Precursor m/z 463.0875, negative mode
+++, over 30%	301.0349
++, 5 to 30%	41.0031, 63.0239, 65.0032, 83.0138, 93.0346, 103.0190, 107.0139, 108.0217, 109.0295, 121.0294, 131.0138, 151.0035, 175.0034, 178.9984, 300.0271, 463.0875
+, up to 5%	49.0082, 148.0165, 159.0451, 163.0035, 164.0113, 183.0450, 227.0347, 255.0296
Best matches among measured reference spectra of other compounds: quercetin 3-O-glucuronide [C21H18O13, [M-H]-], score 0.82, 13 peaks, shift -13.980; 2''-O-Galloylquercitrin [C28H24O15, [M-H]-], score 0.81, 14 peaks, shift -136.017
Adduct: [M-H]-
Based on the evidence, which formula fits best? C21H20O12
Annotate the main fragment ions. 301.0349 C15H9O7-, 300.0271 C15H8O7-, 151.0035 C7H3O4-
Precursor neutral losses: C6H10O5 (an anhydrohexose) to 301.0349
How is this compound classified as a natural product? Shikimates and Phenylpropanoids / Flavonoids
Identify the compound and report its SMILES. O=c1c(O)c(-c2ccc(O)c(O)c2)oc2cc(OC3OC(CO)C(O)C(O)C3O)cc(O)c12
Compound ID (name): Quercimeritrin
Reported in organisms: Salix purpurea, Salix pentandroides, Salix caprea, among others
Instrument: Orbitrap ID-X, MSn scans merged into one pseudo-MS2
CE: NCE 20/40/45/60 merged
